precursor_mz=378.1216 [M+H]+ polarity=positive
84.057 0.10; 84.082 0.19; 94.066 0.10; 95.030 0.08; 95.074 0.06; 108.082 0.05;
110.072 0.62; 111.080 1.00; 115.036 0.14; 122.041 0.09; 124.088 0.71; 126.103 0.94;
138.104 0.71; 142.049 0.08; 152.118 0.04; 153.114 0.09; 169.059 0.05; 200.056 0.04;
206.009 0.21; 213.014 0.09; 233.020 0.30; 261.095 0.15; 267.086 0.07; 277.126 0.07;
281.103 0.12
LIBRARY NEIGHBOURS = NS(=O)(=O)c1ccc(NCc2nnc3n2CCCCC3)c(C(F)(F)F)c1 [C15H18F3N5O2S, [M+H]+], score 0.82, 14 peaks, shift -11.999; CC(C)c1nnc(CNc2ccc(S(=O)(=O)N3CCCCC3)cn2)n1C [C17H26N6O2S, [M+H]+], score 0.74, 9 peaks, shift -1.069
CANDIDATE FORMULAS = C13H23ClF3N3O2S (-2.2 ppm), C14H18F3N5O2S (+2.6 ppm), C18H20ClF4NO (-7.0 ppm); 120 CHNOPSFCl formulas within 10 ppm
FORMULA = C14H18F3N5O2S
GROUPS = aniline nitrogen, sulfonamide, benzene ring, trifluoromethyl
SMILES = n1nc(C(C)C)n(C)c1CNc1ccc(S(N)(=O)=O)cc1C(F)(F)F
INSTRUMENT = Bruker timsTOF Pro 2
COLLISION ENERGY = 60 eV
CCS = 186.5
